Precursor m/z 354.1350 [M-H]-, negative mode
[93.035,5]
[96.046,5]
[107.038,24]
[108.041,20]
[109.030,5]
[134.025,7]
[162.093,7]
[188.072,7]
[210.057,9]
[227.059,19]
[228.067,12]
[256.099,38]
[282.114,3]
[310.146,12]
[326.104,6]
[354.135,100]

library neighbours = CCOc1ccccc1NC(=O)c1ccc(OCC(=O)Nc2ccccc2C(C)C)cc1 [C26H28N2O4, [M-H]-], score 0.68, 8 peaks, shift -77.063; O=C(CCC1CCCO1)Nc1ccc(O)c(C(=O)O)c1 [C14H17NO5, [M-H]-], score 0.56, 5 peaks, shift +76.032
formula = C20H21NO5
neutral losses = CO2 (carbon dioxide) to 310.146
smiles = c1cccc(Oc2ccccc2OCC)c1C(=O)N1CCC(C(=O)O)C1
instrument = Bruker timsTOF Pro 2
collision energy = 20/40/60 eV combined
ccs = 182.3
